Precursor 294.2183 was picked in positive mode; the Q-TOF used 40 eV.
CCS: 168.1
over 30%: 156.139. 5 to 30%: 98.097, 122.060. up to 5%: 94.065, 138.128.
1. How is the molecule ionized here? [M+H]+
2. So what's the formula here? C16H27N3O2
3. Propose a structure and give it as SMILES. CC(O)CN1CCC(CNCc2nc(C)ccc2O)CC1
4. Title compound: 2-[({[1-(2-hydroxypropyl)piperidin-4-yl]methyl}amino)methyl]-6-methylpyridin-3-ol
